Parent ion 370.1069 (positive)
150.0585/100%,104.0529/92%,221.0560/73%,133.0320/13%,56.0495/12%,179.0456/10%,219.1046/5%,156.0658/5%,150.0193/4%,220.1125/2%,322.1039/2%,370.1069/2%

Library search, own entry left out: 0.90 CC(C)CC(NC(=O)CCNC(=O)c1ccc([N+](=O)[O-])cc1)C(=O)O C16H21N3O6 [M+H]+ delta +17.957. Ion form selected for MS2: [M+H]+. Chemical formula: C15H19N3O6S. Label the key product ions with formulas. 221.0560 C10H9N2O4+, 179.0456 C8H7N2O3+, 156.0658 C7H10NO3+, 150.0585 C5H12NO2S+, 150.0193 C7H4NO3+, 133.0320 C5H9O2S+, 104.0529 C4H10NS+, 56.0495 C3H6N+. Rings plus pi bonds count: 8. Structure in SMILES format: CSCCC(NC(=O)CCNC(=O)c1ccc([N+](=O)[O-])cc1)C(=O)O. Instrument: Orbitrap ID-X. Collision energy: NCE 20%.
